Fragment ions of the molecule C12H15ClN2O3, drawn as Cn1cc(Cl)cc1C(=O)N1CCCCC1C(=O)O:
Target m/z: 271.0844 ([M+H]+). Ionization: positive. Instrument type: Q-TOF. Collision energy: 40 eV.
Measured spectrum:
dominant:
142.0059 [C6H5ClNO+]
intermediate:
114.0107 [C5H5ClN+] / 86.9998 / 78.0340 [C5H4N+]
minor:
84.0811 [C5H10N+]
